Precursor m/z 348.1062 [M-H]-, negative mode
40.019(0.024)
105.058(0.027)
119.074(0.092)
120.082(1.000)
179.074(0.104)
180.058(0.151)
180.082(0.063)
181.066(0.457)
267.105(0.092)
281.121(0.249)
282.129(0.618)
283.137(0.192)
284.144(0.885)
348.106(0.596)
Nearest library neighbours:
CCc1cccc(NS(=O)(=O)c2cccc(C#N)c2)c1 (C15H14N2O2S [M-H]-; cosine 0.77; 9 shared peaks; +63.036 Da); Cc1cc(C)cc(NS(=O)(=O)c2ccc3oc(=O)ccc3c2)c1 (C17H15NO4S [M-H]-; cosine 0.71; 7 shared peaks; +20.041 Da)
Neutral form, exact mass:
349.1136
Candidate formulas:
C11H23ClF2N3O3P (+0.3 ppm), C21H19NO2S (-0.5 ppm), C8H18F3N7O3S (-2.6 ppm), C14H22ClFN3O2P (+3.6 ppm), C8H24ClN7O2S2 (+3.8 ppm); 40 CHNOPSFCl formulas within 5 ppm
Give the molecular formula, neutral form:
C21H19NO2S
MS2 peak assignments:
120.082 C8H10N-; 119.074 C8H9N-
Annotated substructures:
aniline nitrogen; sulfonamide; benzene ring
Structural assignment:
Cc1cc(C)cc(NS(=O)(=O)c2ccc3c(c2)Cc2ccccc2-3)c1
MS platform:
Orbitrap ID-X, MSn scans merged into one pseudo-MS2
Energy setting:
NCE 20/40/60 merged
